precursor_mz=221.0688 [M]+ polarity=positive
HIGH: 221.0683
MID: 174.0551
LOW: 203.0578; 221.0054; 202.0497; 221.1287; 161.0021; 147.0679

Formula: C11H11NO4
Fragments: 203.0578 C11H9NO3+; 174.0551 C10H8NO2+
Groups: carboxylic acid; methoxy; benzene ring; indole
Smiles: COc1cc(OC)c2[nH]c(C(=O)O)cc2c1
Instrument: Orbitrap ID-X
Collision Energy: NCE 20
